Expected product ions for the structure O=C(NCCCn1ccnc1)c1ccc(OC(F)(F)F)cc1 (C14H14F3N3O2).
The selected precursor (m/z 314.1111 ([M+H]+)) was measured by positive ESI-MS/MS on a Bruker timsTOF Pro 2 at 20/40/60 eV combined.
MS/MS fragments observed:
189.0167	999
246.0748	761
95.0302	121
314.1115	104
161.0218	75
CCS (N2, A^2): 173.7
